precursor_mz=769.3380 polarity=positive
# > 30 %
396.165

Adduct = [2M+Na]+
Neutral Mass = 373.1750
Formula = C18H23N5O4
Instrument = Bruker timsTOF Pro 2
Collision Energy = 60 eV
Ccs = 261.5
